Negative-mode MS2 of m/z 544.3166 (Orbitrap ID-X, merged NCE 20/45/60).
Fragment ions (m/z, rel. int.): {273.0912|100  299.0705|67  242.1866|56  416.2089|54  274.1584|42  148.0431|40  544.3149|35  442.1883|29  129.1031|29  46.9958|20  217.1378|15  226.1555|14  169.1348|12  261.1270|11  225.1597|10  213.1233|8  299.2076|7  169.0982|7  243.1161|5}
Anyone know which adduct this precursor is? [M-H]-. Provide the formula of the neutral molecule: C25H47N5O6S. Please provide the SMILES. CCC(C)C(N)C(=O)NC(C(=O)NCC(=O)NC(CC(C)C)C(=O)NC(CCSC)C(=O)O)C(C)CC.
